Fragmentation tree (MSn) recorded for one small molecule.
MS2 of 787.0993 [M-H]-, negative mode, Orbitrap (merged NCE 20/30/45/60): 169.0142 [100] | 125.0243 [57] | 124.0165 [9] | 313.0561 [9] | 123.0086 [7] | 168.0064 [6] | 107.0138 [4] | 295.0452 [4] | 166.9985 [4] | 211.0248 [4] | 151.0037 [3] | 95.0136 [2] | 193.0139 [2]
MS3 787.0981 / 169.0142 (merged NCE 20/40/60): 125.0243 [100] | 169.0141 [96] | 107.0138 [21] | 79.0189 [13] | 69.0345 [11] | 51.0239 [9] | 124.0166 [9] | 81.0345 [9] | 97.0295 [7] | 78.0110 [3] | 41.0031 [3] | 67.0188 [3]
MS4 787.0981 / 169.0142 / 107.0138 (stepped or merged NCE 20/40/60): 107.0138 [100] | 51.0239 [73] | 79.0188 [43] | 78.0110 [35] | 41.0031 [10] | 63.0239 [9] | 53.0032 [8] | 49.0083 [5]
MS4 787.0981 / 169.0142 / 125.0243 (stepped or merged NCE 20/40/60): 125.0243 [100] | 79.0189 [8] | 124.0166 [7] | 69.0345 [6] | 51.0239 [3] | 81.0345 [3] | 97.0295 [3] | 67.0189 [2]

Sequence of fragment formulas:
C34H27O22-, minus C27H22O17 gives C7H5O5-, minus CH2O3 gives C6H3O2-
C34H27O22-, minus C27H22O17 gives C7H5O5-, minus CO2 gives C6H5O3-
Question: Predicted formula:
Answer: C34H28O22
Question: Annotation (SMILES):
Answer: O=C(OCC1OC(OC(=O)c2cc(O)c(O)c(O)c2)C(O)C(OC(=O)c2cc(O)c(O)c(O)c2)C1OC(=O)c1cc(O)c(O)c(O)c1)c1cc(O)c(O)c(O)c1
Question: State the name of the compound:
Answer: 1,3,4,6-Tetragalloylglucose
